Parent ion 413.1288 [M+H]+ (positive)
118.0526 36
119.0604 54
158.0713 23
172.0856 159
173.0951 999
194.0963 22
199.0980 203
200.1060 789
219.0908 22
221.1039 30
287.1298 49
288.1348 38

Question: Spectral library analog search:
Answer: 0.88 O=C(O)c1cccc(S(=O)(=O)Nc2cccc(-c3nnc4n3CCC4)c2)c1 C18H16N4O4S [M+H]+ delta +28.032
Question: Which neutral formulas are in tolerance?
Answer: C13H26F2O10S (+0.1 ppm), C20H20N4O4S (+2.4 ppm), C15H23ClF6N2S (+9.8 ppm); 209 CHNOPSFCl formulas within 10 ppm
Question: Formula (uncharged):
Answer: C20H20N4O4S
Question: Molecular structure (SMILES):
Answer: Cc1cc(C(=O)O)cc(S(=O)(=O)Nc2cccc(-c3nnc4n3CCC4)c2)c1C
Question: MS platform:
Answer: Bruker timsTOF Pro 2
Question: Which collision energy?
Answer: 60 eV
Question: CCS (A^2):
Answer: 193.5
